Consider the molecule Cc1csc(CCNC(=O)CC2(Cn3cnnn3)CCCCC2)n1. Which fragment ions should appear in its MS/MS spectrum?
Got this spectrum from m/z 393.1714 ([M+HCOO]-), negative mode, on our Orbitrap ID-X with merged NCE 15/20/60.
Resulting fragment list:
41.0141=4 | 41.9981=18 | 44.9977=55 | 151.1239=2 | 194.1289=100 | 319.1588=32 | 347.1649=37.
